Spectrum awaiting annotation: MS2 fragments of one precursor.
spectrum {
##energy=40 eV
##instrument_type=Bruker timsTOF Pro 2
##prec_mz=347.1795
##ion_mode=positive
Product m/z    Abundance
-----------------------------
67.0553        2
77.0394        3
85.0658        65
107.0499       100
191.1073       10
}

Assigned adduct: [M+H]+. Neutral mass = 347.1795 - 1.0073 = 346.1722 Da.
formula_candidates=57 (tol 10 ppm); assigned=C19H26N2O2S; error=+2.1 ppm; rdbe=8
Assign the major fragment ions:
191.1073 C12H15O2+, loss of C7H12N2S
107.0499 C7H7O+, loss of C12H20N2OS; hydroxybenzyl
85.0658 C5H9O+, loss of C14H18N2OS
Annotated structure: [(5-ethyl-1,3-thiazol-2-yl)methyl](methyl)({4-[(oxolan-2-yl)methoxy]phenyl}methyl)amine (C19H26N2O2S), CCc1cnc(CN(C)Cc2ccc(OCC3CCCO3)cc2)s1
Remember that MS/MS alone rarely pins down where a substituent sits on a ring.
